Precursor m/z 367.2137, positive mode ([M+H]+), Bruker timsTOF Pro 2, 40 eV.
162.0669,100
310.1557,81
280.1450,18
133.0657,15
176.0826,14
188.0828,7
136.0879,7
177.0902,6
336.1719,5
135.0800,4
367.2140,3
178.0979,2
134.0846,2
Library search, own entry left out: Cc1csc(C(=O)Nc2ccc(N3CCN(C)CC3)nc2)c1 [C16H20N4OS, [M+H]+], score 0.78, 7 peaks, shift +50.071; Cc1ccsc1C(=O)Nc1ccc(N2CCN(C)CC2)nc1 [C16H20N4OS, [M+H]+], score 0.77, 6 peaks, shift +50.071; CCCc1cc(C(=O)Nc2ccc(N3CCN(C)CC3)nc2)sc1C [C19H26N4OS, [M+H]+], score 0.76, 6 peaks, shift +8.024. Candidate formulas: C21H26N4O2 (+2.3 ppm), C11H27FN10OS (-2.7 ppm), C11H24F2N10O2 (+3.4 ppm), C13H31ClN8S (-4.6 ppm), C17H32ClFN2O3 (-5.8 ppm); 40 CHNOPSFCl formulas within 10 ppm. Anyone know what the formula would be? C21H26N4O2. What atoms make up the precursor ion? C21H27N4O2+. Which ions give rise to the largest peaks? 310.1557 C18H20N3O2+; 280.1450 C17H18N3O+; 176.0826 C9H10N3O+; 162.0669 C8H8N3O+; 133.0657 C9H9O+. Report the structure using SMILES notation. CN1CCN(c2ccc(NC(=O)CC3OCCc4ccccc43)cn2)CC1.
